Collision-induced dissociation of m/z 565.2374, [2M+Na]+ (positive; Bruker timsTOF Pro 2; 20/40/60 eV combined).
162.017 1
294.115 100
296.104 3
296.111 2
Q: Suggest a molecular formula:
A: C13H21NO3S
Q: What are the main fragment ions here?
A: 294.115 C13H21NNaO3S+
Q: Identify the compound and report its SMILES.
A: COCCS(=O)(=O)NC(c1ccccc1)C(C)C
